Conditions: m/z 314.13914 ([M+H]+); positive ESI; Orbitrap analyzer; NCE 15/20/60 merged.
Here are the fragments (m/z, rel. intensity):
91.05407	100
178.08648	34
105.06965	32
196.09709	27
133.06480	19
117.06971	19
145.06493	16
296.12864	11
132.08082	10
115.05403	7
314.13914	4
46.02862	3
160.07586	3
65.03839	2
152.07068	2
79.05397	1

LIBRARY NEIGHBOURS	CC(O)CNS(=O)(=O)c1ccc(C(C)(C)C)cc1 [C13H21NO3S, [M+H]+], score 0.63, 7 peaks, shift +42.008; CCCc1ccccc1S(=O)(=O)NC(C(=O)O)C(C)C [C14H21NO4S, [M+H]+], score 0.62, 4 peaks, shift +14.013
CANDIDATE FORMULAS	C11H19N7O2S (-0.7 ppm), C18H19NO4 (+1.5 ppm), C11H16F5N5 (-2.3 ppm), C19H15N5 (-2.8 ppm); 17 CHNOPSFCl formulas within 5 ppm
FORMULA	C18H19NO4
PRECURSOR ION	C18H20NO4+
FRAGMENTS	196.09709 C10H14NO3+, 178.08648 C10H12NO2+, 133.06480 C9H9O+, 105.06965 C8H9+, 91.05407 C7H7+
SMILES	O=C(O)C(Cc1ccccc1)CN(O)C(=O)Cc1ccccc1
NAME	CPA inhibitor
